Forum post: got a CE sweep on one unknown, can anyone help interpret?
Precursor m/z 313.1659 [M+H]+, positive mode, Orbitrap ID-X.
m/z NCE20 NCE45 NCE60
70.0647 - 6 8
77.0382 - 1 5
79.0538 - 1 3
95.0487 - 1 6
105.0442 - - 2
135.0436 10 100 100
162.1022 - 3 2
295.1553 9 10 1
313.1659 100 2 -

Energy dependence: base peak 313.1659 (C17H21N4O2+) at low CE -> 135.0436 (C8H7O2+) at high CE.
Empirical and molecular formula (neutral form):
C17H20N4O2
Structure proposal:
COc1ccccc1C(=O)NCc1nccc(N2CCCC2)n1
